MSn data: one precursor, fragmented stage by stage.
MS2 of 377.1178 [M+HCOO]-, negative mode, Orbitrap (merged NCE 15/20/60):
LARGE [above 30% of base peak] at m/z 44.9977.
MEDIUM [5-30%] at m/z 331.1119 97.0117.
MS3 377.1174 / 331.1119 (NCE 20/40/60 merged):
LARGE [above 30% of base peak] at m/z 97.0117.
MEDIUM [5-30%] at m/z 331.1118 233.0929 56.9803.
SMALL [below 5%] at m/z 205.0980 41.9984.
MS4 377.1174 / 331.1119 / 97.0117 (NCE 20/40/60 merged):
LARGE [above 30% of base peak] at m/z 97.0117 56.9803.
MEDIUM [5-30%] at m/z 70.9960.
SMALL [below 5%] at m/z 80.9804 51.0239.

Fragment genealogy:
C18H21N2O5S-, minus CH2O2 gives C17H19N2O3S-, minus C12H14N2O3 gives C5H5S-
Question: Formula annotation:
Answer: C17H20N2O3S
Question: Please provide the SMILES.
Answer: Cc1csc(C(=O)NCC2CCN(C(=O)c3ccoc3)CC2)c1
